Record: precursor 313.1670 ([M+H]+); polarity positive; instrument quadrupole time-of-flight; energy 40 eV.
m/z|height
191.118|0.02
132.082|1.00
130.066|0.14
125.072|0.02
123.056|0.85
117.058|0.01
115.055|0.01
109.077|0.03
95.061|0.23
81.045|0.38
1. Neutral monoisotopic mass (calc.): 312.1586
2. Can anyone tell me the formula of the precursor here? C17H21N4O2+
3. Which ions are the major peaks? 132.082 C9H10N+, 123.056 C6H7N2O+, 81.045 C4H5N2+
4. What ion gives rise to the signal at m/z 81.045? C4H5N2+
5. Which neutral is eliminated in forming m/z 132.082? C8H11N3O2
6. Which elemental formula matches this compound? C17H20N4O2
7. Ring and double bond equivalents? 10
8. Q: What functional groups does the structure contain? amide, benzene ring, imidazole
9. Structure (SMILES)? c12ccccc1CN(C(=O)CCc1c[nH]cn1)C(C(=O)NC)C2
